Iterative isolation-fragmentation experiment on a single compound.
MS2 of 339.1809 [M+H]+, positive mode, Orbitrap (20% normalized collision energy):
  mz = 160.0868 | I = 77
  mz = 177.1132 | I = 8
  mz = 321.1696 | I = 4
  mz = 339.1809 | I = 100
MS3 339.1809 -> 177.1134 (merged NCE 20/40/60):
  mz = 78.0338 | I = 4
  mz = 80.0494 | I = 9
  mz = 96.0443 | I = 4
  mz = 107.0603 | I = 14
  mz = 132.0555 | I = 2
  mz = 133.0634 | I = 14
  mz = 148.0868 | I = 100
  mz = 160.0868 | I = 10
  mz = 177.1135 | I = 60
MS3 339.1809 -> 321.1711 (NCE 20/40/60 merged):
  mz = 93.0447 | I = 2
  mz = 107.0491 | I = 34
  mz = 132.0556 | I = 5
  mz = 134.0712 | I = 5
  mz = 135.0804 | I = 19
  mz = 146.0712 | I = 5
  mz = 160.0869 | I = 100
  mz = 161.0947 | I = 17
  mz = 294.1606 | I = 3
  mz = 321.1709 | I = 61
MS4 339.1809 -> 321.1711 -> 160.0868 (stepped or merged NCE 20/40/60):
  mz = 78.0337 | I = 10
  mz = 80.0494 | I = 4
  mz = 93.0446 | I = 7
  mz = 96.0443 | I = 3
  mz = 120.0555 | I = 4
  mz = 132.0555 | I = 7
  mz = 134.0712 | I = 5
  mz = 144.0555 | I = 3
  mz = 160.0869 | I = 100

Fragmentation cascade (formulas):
C19H23N4O2+ -(C10H10O2)-> C9H13N4+
C19H23N4O2+ -(H2O)-> C19H21N4O+ -(C10H11NO)-> C9H10N3+
1. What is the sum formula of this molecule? C19H22N4O2
2. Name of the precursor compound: 2-(4-ETHOXYPHENYL)-N-(2-{3-METHYL-3H-IMIDAZO[4,5-B]PYRIDIN-2-YL}ETHYL)ACETAMIDE
3. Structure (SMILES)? C(C)Oc1ccc(CC(=O)NCCc2nc3cccnc3n2C)cc1
